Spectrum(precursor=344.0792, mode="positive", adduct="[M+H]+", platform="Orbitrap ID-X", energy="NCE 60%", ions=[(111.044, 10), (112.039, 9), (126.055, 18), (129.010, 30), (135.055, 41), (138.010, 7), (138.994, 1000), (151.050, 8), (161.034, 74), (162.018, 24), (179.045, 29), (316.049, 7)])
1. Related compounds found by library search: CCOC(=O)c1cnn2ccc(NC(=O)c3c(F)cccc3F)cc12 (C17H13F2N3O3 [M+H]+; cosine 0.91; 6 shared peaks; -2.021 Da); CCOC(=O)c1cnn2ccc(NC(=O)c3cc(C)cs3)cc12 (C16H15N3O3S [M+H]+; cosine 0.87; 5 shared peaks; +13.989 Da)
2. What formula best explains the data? C17H14ClN3O3
3. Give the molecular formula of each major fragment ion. 161.034 C8H5N2O2+, 138.994 C7H4ClO+, 135.055 C7H7N2O+
4. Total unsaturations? 12
5. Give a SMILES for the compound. c1ccc(Cl)c(C(=O)Nc2ccn3ncc(C(=O)OCC)c3c2)c1
